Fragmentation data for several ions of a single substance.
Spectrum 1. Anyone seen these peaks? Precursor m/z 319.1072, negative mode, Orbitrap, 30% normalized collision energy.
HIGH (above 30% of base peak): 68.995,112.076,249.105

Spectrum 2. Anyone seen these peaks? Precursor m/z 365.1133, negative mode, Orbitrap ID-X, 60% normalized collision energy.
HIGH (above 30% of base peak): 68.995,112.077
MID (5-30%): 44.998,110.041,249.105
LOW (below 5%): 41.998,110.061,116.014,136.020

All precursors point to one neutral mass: 320.1145 from 319.1072 as [M-H]-, 320.1151 from 365.1133 as [M+HCOO]-.
Formula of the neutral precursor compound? C14H16F4N2O2
Write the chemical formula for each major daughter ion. from the [M+HCOO]- precursor, 249.105 C13H14FN2O2-; 136.020 C7H3FNO-; 112.077 C6H10NO-; 110.041 C6H5FN-; 68.995 CF3-
Please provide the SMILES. O=C(Nc1cccc(F)c1)N1CCC(C(O)C(F)(F)F)CC1
